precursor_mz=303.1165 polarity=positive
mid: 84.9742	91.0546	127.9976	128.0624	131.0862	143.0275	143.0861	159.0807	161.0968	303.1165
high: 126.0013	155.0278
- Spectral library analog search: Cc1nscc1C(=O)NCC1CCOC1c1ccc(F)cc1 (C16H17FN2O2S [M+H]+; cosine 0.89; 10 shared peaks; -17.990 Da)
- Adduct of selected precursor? [M+H]+
- Composition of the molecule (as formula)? C16H18N2O2S
- Does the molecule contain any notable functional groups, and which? amide, benzene ring
- Molecular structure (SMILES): Cc1nscc1C(=O)NCC1CCOC1c1ccccc1
- Instrument: Bruker timsTOF Pro 2
- Collision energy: 20/40/60 eV combined
- CCS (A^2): 170.5
